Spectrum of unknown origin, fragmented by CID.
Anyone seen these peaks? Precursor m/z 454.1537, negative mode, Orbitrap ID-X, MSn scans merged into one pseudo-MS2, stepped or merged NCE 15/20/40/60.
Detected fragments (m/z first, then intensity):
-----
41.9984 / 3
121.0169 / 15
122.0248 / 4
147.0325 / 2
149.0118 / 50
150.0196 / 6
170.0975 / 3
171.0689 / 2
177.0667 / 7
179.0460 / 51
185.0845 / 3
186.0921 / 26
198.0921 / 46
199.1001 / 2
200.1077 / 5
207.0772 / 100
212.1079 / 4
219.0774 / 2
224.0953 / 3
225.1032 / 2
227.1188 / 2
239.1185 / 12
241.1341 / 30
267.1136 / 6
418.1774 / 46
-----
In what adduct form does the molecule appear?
[M+Cl]-
Deduce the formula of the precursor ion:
C24H25ClN3O4-
Which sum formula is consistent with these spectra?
C24H25N3O4
What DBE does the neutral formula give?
14
Which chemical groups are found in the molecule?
amide; tertiary amine; benzene ring; pyridine
Predicted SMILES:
c1cc(NC(=O)CN2CCc3[nH]c4c(C)cc(C)cc4c(=O)c3C2)cc2c1OCCO2
